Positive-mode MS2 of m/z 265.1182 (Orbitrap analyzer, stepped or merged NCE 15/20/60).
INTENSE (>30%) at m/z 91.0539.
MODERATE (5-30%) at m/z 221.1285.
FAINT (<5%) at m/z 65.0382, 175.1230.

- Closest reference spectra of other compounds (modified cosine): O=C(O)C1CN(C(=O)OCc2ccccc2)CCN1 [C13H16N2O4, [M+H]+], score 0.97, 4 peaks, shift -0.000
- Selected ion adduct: [M+H]+
- Mass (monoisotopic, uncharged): 264.1110
- Formula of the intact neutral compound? C13H16N2O4
- Top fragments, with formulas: 221.1285 C12H17N2O2+, 175.1230 C11H15N2+, 91.0539 C7H7+
- Name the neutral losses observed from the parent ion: CO2 (carbon dioxide) to 221.1285
- Which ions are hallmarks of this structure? 91.0539 = benzyl/tropylium
- Compound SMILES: O=C(O)C1CCCN(C(=O)OCc2ccccc2)N1
